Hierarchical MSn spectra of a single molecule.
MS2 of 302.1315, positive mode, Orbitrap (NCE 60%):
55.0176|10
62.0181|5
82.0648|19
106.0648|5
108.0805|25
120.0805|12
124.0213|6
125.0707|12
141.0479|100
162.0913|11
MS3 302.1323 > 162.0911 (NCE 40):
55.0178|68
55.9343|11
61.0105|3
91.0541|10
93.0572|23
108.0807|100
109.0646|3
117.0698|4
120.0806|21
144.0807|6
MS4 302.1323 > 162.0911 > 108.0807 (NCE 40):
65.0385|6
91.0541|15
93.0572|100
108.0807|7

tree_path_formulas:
C16H20N3OS+ -(C6H8N2S)-> C10H12NO+ -(C3H2O)-> C7H10N+
Q: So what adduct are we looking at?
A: [M+H]+
Q: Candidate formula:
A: C16H19N3OS
Q: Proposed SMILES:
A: Cc1cccc(NC(=O)CCSc2nc(C)cc(C)n2)c1
